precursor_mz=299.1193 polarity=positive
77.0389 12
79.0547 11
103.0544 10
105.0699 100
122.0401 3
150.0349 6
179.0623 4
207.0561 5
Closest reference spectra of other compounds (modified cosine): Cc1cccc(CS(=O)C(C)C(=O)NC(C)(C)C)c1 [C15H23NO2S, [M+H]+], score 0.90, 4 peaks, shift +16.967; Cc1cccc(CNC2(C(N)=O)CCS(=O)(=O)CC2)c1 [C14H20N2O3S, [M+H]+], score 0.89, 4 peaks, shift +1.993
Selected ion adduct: [M+H]+
Exact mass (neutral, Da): 298.1118
Candidate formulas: C17H15FN2O2 (+0.9 ppm), C19H19ClO (-1.4 ppm), C17H18N2OS (-6.6 ppm), C10H20F2N4S2 (+7.6 ppm); 38 CHNOPSFCl formulas within 10 ppm
What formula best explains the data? C17H15FN2O2
Key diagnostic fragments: 77.0389 = phenyl
Candidate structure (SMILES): C(#N)c1ccc(OCC(=O)NCc2ccccc2C)c(F)c1
MS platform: Bruker timsTOF Pro 2
CE: stepped 20/40/60 eV
Collision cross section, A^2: 172.8
